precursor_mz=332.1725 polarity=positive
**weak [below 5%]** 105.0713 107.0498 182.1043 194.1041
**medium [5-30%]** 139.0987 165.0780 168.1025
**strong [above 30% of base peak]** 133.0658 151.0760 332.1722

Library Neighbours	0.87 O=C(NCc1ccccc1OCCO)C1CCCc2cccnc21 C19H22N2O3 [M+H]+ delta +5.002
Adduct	[M+H]+
Neutral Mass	331.1644
Candidate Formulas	C8H23ClFN9O2 (+1.5 ppm), C16H21N5O3 (+2.4 ppm), C12H27ClFN3O4 (-6.6 ppm); 36 CHNOPSFCl formulas within 10 ppm
Formula	C16H21N5O3
Fragments	168.1025 C9H14NO2+; 165.0780 C7H9N4O+; 151.0760 C9H11O2+; 139.0987 C6H11N4+; 133.0658 C9H9O+
Name	1-{[2-(2-hydroxyethoxy)phenyl]methyl}-3-{5H,6H,7H,8H-[1,2,4]triazolo[1,5-a]pyridin-6-yl}urea
Smiles	O(CCO)c1ccccc1CNC(=O)NC1CCc2ncnn2C1
Instrument	Bruker timsTOF Pro 2
Collision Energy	20 eV
Ccs	173.4
